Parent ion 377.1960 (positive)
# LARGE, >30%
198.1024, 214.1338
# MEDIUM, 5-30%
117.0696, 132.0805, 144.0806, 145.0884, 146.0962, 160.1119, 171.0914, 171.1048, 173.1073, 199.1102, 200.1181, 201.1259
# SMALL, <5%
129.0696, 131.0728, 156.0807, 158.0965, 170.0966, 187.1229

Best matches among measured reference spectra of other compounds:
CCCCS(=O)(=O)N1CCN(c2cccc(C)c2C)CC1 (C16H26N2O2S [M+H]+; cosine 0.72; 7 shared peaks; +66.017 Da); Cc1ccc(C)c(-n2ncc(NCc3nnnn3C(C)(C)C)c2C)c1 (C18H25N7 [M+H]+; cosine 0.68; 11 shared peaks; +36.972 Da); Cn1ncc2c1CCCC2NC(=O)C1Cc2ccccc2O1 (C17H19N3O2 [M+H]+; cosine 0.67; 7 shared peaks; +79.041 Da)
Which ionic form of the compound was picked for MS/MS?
[M+H]+
Monoisotopic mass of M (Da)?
376.1899
Composition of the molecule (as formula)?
C22H24N4O2
Which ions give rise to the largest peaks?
214.1338 C13H16N3+; 200.1181 C12H14N3+; 199.1102 C12H13N3+; 198.1024 C12H12N3+; 173.1073 C11H13N2+
Which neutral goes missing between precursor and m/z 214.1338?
C9H9NO2
Report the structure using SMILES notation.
CC(=O)c1cccc(NC(=O)Cn2cc(-c3ccc(C)cc3)c(N(C)C)n2)c1
Instrument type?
Orbitrap ID-X
Energy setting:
NCE 60
